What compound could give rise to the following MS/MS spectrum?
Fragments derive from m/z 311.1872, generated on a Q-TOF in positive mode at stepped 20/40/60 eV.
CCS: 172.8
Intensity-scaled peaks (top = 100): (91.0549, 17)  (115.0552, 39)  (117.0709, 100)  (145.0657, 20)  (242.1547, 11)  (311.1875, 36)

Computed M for [M+H]+: 311.1872 - 1.0073 = 310.1799
Got 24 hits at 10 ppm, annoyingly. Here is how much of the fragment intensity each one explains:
C18H22N4O +1.8 ppm, 100%
C15H23FN4O2 -1.9 ppm, 94%
C16H27N2O2P -3.5 ppm, 94%
C11H19FN10 +6.8 ppm, 100%
C18H22N4O and C11H19FN10 explain the fragments about equally well. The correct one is C18H22N4O (+1.8 ppm, RDBE 10).
Main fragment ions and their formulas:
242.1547 C16H20NO+, loss of C2H3N3
145.0657 C10H9O+, loss of C8H14N4
117.0709 C9H9+, loss of C9H14N4O
115.0552 C9H7+, loss of C9H16N4O
91.0549 C7H7+, loss of C11H16N4O
The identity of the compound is O=C(N1CCCC(Cn2cncn2)C1)C1(c2ccccc2)CC1, formula C18H22N4O.
